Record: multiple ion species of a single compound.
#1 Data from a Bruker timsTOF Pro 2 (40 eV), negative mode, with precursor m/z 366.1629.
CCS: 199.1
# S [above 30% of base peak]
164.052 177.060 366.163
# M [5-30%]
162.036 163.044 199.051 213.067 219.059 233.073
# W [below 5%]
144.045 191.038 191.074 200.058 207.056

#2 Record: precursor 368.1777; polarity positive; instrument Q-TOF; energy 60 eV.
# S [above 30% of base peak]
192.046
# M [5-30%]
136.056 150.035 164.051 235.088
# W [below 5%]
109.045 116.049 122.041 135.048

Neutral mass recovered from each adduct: 367.1702 from 366.1629 as [M-H]-; 367.1704 from 368.1777 as [M+H]+.
{"formula": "C21H22FN3O2", "fragments": "from the [M-H]- precursor, 219.059 C11H8FN2O2-, 213.067 C12H9N2O2-, 177.060 C10H8FNO-, 164.052 C9H7FNO-, 163.044 C9H6FNO-", "smiles": "Fc1cc2c(cc1C(=O)NCCN1c3ccccc3CC1C)CCC(=O)N2"}
